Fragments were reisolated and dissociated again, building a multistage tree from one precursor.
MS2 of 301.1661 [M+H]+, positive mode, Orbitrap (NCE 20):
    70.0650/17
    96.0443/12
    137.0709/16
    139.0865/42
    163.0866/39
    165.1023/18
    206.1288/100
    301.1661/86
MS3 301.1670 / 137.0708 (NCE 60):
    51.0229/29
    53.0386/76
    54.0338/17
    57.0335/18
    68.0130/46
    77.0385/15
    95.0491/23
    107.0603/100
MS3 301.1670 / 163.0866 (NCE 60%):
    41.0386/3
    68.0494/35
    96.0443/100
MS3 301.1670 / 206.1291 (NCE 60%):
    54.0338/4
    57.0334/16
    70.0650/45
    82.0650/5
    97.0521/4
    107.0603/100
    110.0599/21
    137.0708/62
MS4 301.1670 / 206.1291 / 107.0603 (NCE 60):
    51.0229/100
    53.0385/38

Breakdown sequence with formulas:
C16H21N4O2+, minus C9H12N2O gives C7H9N2O+
C16H21N4O2+, minus C7H10N2O gives C9H11N2O+
C16H21N4O2+, minus C5H5NO gives C11H16N3O+, minus C5H9NO gives C6H7N2+
{"formula": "C16H20N4O2", "smiles": "c1cncc(OC2CCN(Cc3n[nH]c4c3COCC4)C2)c1"}
